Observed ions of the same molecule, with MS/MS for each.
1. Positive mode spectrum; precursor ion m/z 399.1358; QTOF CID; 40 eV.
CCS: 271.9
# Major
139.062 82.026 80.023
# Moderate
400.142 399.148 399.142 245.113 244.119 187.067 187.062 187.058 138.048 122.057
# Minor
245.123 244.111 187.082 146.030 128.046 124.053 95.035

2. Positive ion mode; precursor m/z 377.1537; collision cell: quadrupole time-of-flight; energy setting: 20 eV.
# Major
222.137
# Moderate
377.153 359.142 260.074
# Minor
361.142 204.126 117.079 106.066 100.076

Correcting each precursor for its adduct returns 376.1466 from 399.1358 as [M+Na]+; 376.1464 from 377.1537 as [M+H]+.
1. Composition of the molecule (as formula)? C19H24N2O4S
2. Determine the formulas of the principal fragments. from the [M+Na]+ precursor, 187.062 C11H9NO2+, 128.046 C7H7NNa+, 122.057 C5H9NNaO+, 82.026 C2H5NNaO+, 80.023 C3H5NaO+
3. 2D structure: O=S(=O)(c1ccc(C)cc1)N(CCC(=O)NCC(C)O)c1ccccc1
4. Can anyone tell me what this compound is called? N-(2-hydroxypropyl)-3-(N-phenyl-4-methylbenzenesulfonamido)propanamide
